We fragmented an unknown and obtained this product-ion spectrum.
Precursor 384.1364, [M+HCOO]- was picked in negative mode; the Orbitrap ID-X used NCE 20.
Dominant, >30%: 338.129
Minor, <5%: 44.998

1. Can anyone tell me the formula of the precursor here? C20H19FN3O4-
2. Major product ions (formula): 338.129 C19H17FN3O2-
3. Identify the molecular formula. C19H18FN3O2
4. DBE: 12
5. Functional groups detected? amide, benzene ring, piperidine, furan, pyrazole, aryl fluoride
6. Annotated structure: O=C(c1ccoc1)N1CCCC(c2cc(-c3ccc(F)cc3)n[nH]2)C1
7. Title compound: 3-[3-(4-FLUOROPHENYL)-1H-PYRAZOL-5-YL]-1-(FURAN-3-CARBONYL)PIPERIDINE
